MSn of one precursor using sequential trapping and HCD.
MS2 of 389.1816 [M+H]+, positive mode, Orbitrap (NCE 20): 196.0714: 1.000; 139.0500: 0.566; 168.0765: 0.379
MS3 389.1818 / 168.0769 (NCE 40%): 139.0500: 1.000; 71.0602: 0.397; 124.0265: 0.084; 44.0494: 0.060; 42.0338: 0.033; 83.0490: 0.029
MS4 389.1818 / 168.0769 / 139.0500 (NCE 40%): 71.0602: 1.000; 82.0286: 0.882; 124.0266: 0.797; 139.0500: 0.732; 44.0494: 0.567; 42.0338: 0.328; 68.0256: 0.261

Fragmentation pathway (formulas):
C19H25N4O5+, minus C12H15NO3 gives C7H10N3O2+, minus CH3N gives C6H7N2O2+
{"formula": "C19H24N4O5", "smiles": "C(=O)(OCCCC)c1ccc(NC(=O)CNC(=O)c2cn(C)nc2OC)cc1"}
